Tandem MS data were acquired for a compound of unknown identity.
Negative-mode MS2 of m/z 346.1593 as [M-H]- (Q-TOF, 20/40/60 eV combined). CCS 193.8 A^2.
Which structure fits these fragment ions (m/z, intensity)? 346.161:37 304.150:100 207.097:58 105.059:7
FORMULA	C18H25N3O2S
SMILES	CC(=O)N1CCCC1C(=O)Nc1cccc(CN2CCSCC2)c1
